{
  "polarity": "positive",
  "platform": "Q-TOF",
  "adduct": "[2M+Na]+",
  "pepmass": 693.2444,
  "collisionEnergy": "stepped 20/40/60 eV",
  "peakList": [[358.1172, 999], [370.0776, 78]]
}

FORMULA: C19H17N3O3
PRECURSOR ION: C38H34N6NaO6+
FRAGMENTS: 358.1172 C19H17N3NaO3+
